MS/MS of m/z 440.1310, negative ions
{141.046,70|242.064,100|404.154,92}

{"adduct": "[M+Cl]-", "neutral_mass": "405.1623", "formula": "C22H23N5OS", "fragments": "404.154 C22H22N5OS-", "neutral_losses": "ClH (hydrogen chloride) to 404.154", "groups": "amide, thioether, benzene ring, indole", "smiles": "CCn1c(SCC(=O)NCCc2ccccc2)nnc1-c1c[nH]c2ccccc12", "instrument": "Orbitrap ID-X", "collision_energy": "merged NCE 15/20/60"}
